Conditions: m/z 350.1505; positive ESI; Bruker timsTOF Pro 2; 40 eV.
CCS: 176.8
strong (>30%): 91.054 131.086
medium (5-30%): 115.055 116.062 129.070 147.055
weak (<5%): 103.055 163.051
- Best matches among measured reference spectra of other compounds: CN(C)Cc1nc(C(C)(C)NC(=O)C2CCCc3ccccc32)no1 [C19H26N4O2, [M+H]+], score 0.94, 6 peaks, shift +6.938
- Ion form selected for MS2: [M+H]+
- What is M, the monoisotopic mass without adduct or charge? 349.1426
- Formula: C20H19N3O3
- Structure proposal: O=C(COc1cccc(-c2nnco2)c1)NC(c1ccccc1)C1CC1
- Which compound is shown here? N-[cyclopropyl(phenyl)methyl]-2-[3-(1,3,4-oxadiazol-2-yl)phenoxy]acetamide
